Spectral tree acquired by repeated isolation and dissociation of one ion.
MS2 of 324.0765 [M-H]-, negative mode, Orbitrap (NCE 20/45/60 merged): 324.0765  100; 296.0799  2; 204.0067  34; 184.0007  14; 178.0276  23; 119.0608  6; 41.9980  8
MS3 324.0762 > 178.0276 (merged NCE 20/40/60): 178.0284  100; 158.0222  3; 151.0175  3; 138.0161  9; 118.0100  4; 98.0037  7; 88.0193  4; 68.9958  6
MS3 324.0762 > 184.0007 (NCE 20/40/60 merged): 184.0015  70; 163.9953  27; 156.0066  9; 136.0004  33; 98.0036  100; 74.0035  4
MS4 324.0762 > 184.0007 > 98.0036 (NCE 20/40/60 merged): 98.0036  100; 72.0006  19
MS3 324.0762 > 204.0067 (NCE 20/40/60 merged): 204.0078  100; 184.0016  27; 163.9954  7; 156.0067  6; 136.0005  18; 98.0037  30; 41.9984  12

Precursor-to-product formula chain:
C15H10F4N3O- -(C8H6N2O)-> C7H4F4N-
C15H10F4N3O- -(C7H9FN2)-> C8HF3NO-
C15H10F4N3O- -(C7H8N2)-> C8H2F4NO-
1. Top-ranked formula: C15H11F4N3O
2. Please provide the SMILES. O=C(Nc1ccc(F)c(C(F)(F)F)c1)c1cc(C2CC2)ncn1
